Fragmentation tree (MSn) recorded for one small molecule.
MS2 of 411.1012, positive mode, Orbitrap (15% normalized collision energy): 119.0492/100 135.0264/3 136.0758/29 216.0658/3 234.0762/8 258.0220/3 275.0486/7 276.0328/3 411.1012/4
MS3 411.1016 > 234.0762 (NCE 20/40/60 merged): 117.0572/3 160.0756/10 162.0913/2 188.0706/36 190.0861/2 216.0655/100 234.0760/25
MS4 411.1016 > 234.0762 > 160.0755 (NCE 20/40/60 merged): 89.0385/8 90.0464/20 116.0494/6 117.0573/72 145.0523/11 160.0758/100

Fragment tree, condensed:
C21H19N2O5S+ -(C9H7NOS)-> C12H12NO4+ -(C2H2O3)-> C10H10NO+
Adduct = [M+H]+
Formula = C21H18N2O5S
Smiles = COc1ccc(-c2ccc(C(=O)O)o2)c(NC(=S)NC(=O)c2ccccc2C)c1
